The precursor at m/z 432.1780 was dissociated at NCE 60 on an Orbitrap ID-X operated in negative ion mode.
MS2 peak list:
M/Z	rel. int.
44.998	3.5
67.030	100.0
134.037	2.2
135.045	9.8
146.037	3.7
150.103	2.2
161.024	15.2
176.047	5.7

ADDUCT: [M+HCOO]-
NEUTRAL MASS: 387.1794
PRECURSOR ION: C21H26N3O7-
FRAGMENTS: 176.047 C8H6N3O2-; 135.045 C8H7O2-; 67.030 C3H3N2-; 44.998 CHO2-
FORMULA: C20H25N3O5
RDBE: 10
GROUPS: carboxylic acid; amide; methoxy; benzene ring; piperidine; pyrazole
SMILES: COc1cccc(CCC(=O)N2CCC(n3cc(C(=O)O)cn3)CC2)c1OC
